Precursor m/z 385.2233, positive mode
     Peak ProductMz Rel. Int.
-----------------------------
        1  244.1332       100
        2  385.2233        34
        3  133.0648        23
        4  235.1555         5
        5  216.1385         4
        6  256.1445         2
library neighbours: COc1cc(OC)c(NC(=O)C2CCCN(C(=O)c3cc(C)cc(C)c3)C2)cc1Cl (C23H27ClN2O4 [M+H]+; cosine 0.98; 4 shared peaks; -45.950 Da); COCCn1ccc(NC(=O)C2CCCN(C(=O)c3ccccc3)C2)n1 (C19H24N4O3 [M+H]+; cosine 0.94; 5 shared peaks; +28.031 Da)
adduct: [M+H]+
formula: C21H28N4O3
rdbe: 10
smiles: Cc1cc(C)cc(C(=O)N2CCCC(C(=O)Nc3ccn(CCOC)n3)C2)c1
instrument: Orbitrap ID-X
collision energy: 20% (normalized)
